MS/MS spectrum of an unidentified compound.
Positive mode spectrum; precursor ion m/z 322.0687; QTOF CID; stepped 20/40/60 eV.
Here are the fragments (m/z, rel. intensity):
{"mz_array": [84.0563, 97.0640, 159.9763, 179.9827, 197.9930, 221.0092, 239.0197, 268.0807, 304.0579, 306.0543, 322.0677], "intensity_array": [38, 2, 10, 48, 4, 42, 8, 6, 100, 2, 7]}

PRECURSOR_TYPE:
[M+H]+
MONOISOTOPIC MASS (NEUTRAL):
321.0604
Annotated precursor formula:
C11H12ClF3N5O+
Q: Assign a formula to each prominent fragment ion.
304.0579 C11H10ClF3N5+; 268.0807 C11H9F3N5+; 239.0197 C8H7ClF3N2O+; 221.0092 C8H5ClF3N2+; 179.9827 C6H2ClF3N+; 159.9763 C6HClF2N+; 84.0563 C3H6N3+
m/z 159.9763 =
C6HClF2N+
Observed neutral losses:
H2O (water) to 304.0579
State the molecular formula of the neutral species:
C11H11ClF3N5O
RDBE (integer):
7
Functional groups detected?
alcohol, pyridine, trifluoromethyl, aryl chloride
2D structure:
Cn1cnnc1C(CO)Nc1ncc(C(F)(F)F)cc1Cl
Identity:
2-{[3-chloro-5-(trifluoromethyl)pyridin-2-yl]amino}-2-(4-methyl-4H-1,2,4-triazol-3-yl)ethan-1-ol
